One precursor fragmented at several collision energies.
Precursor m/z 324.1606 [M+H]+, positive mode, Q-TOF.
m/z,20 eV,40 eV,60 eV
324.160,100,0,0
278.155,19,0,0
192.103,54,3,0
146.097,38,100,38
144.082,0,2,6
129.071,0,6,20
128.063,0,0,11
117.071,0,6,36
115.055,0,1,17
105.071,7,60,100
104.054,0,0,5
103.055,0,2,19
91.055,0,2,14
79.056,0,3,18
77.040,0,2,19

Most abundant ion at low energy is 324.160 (C20H22NO3+); at high energy it is 105.071 (C8H9+).
1. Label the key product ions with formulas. 278.155 C19H20NO+, 192.103 C11H14NO2+, 146.097 C10H12N+, 129.071 C10H9+, 128.063 C10H8+, 117.071 C9H9+, 115.055 C9H7+, 105.071 C8H9+
2. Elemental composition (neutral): C20H21NO3
3. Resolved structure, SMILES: Cc1cccc(CC(=O)N2CCC(C(=O)O)(c3ccccc3)C2)c1
